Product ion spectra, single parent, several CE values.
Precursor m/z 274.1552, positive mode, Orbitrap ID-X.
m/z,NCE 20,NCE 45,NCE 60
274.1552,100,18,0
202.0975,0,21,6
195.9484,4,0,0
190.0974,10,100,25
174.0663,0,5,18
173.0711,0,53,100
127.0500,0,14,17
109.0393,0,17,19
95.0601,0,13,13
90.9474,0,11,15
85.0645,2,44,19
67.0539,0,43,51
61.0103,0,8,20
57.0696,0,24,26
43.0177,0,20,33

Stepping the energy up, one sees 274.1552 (C15H20N3O2+) lose its lead to 173.0711 (C10H9N2O+).
adduct	[M+H]+
fragments	202.0975 C11H12N3O+; 190.0974 C10H12N3O+; 174.0663 C9H8N3O+; 173.0711 C10H9N2O+; 85.0645 C5H9O+; 67.0539 C5H7+; 57.0696 C4H9+; 43.0177 C2H3O+
formula	C15H19N3O2
smiles	COc1ccc2nc(NCC3CCCO3)c(C)nc2c1
